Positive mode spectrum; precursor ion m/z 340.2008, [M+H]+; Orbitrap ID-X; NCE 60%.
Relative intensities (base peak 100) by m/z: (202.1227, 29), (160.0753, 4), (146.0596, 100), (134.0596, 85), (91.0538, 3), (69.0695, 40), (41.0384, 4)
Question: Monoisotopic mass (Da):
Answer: 339.1947
Question: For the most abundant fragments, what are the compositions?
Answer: 202.1227 C13H16NO+, 160.0753 C10H10NO+, 146.0596 C9H8NO+, 134.0596 C8H8NO+, 69.0695 C5H9+
Question: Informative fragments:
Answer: 91.0538 = benzyl/tropylium
Question: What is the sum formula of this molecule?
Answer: C20H25N3O2
Question: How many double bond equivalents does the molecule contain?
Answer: 10
Question: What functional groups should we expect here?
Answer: amide; lactam; benzene ring
Question: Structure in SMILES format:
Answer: CCC(C)C(C(=O)NCCn1cccc1)N1Cc2ccccc2C1=O
Question: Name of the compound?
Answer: 3-methyl-2-(1-oxo-1,3-dihydro-2H-isoindol-2-yl)-N-[2-(1H-pyrrol-1-yl)ethyl]pentanamide
